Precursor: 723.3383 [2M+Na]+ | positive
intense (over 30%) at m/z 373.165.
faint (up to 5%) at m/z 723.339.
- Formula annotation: C20H22N4O2
- MS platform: Bruker timsTOF Pro 2
- CE: stepped 20/40/60 eV
- Collision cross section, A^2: 261.5
